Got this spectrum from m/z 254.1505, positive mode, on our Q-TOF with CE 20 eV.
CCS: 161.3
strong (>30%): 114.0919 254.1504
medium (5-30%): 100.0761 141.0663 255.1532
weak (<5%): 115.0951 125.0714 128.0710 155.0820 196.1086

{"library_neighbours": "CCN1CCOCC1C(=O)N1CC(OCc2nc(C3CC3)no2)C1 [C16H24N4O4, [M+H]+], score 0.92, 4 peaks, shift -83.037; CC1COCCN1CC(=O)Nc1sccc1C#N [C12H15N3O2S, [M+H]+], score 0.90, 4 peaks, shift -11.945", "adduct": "[M+H]+", "candidate_formulas": "C9H20FN3O4 (-2.2 ppm), C12H19N3O3 (+2.3 ppm), C10H21F2N3S (+3.2 ppm), C12H19F4N (-8.4 ppm); 9 CHNOPSFCl formulas within 10 ppm", "formula": "C12H19N3O3", "smiles": "N1(Cc2cc(=O)n(C)c(=O)n2C)CCOCC1C"}
